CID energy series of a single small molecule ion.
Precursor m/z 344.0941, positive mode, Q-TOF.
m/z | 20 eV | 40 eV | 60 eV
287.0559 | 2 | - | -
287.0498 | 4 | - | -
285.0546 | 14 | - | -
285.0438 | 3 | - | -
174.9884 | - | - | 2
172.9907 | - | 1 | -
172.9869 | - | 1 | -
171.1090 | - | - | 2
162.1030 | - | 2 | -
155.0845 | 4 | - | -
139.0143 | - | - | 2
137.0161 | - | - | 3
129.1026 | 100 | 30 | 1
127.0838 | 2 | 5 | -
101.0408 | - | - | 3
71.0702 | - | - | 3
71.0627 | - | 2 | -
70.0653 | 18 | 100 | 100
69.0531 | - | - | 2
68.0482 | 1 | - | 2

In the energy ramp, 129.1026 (C6H13N2O+) starts as the base peak and 70.0653 (C4H8N+) ends as it.
1. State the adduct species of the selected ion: [M+H]+
2. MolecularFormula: C15H19Cl2N3O2
3. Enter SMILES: CNC(=O)C1CCCN1C(=O)NCCc1cc(Cl)cc(Cl)c1
